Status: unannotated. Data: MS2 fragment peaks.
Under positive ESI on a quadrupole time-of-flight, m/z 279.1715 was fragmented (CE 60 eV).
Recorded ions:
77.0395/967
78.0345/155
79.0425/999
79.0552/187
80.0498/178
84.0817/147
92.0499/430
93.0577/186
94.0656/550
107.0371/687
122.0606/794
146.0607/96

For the [M+H]+ case the neutral comes to 279.1715 - 1.0073 = 278.1642 Da.
At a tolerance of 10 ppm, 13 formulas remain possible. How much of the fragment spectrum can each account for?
C15H22N2O3 +4.2 ppm, 100%
C10H20F2N6O -8.8 ppm, 73%
C8H19FN8O2 +9.8 ppm, 74%
Formula C15H22N2O3 matches the most product ion signal (+4.2 ppm, 6 rings plus double bonds).
Product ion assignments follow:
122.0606 C7H8NO+, loss of C8H15NO2
107.0371 C6H5NO+, loss of C9H18NO2
94.0656 C6H8N+, loss of C9H15NO3
93.0577 C6H7N+, loss of C9H16NO3
92.0499 C6H6N+, loss of C9H17NO3
80.0498 C5H6N+, loss of C10H17NO3
79.0552 C6H7+, loss of C9H16N2O3
79.0425 C5H5N+, loss of C10H18NO3
77.0395 C6H5+, loss of C9H18N2O3
Structure: COc1cccc(CN2CC(C)OC3(CCOC3)C2)n1 (C15H22N2O3).
